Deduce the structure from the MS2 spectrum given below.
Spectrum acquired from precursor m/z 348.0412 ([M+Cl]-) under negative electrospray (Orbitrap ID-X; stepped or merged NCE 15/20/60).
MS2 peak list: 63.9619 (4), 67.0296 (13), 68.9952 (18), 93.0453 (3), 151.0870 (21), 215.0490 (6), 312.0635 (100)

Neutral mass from [M+Cl]-: 348.0412 - 34.9694 = 313.0718 Da.
Even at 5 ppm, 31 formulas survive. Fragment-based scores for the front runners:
C10H12ClF4N5 +0.2 ppm, 94%
C9H13F2N3O7 -1.1 ppm, 86%
C12H12FN3O6 +2.5 ppm, 86%
C10H14F3N3O3S +3.2 ppm, 100%
C10H12ClF4N5 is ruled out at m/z 215.0490, a fragment that C10H14F3N3O3S explains as C8H11N2O3S-.
The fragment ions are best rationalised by C10H14F3N3O3S (delta +3.2 ppm, RDBE 4).
Fragment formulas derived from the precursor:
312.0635 C10H13F3N3O3S-, loss of hydrogen chloride (ClH)
215.0490 C8H11N2O3S-, loss of C2H3ClF3N
151.0870 C8H11N2O-, loss of C2H3ClF3NO2S
68.9952 CF3-, loss of C9H14ClN3O3S
67.0296 C3H3N2-, loss of C7H11ClF3NO3S
Answer: C10H14F3N3O3S, O=S(=O)(NCC(F)(F)F)c1cnn(C2CCOCC2)c1
